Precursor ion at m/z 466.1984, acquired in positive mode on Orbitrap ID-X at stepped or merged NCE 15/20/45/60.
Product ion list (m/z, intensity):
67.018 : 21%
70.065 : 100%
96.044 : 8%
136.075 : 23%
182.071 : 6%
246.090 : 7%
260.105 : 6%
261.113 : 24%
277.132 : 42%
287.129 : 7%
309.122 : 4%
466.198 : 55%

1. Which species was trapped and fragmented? [M+H]+
2. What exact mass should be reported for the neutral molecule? 465.1913
3. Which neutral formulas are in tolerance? C26H23N7O2 (-0.4 ppm), C18H27N9O4S (+1.0 ppm), C15H25F2N9O6 (+3.3 ppm); 107 CHNOPSFCl formulas within 5 ppm
4. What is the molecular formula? C26H23N7O2
5. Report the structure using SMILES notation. CC#CC(=O)N1CCCC1c1nc(-c2ccc(C(=O)Nc3ccccn3)cc2)c2c(N)nccn12
6. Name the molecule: Acalabrutinib
